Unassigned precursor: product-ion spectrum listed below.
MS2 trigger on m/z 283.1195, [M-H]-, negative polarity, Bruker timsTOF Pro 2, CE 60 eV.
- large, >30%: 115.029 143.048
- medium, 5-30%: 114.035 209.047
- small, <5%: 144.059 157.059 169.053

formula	C15H16N4O2
smiles	O=C(c1cccc(-c2ncn[nH]2)c1)N1CCOCC12CC2
name	4-[3-(1H-1,2,4-triazol-5-yl)benzoyl]-7-oxa-4-azaspiro[2.5]octane
